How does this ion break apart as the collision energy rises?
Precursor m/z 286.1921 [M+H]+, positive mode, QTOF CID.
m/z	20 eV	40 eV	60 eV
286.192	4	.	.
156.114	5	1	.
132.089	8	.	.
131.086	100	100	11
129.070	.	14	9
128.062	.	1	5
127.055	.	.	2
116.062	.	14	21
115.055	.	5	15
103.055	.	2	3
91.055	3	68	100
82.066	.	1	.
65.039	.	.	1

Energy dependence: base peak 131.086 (C10H11+) at low CE -> 91.055 (C7H7+) at high CE.
Assigned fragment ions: 131.086 C10H11+, 129.070 C10H9+, 116.062 C9H8+, 115.055 C9H7+, 91.055 C7H7+. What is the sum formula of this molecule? C17H23N3O. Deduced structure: CN1C(=O)NC2CN(CC(C)=Cc3ccccc3)CCC21.
